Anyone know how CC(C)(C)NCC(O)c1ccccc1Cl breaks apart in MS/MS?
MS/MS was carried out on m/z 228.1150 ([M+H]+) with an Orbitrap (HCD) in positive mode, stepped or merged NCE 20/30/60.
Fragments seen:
+++ (>30%) | 118.0653 [C8H8N+] / 119.0729 [C8H9N+] / 154.0418 [C8H9ClN+]
++ (5-30%) | 57.0699 [C4H9+] / 91.0542 [C7H7+] / 172.0525 [C8H11ClNO+] / 228.1152 [C12H19ClNO+]
+ (<5%) | 117.0576 [C8H7N+]
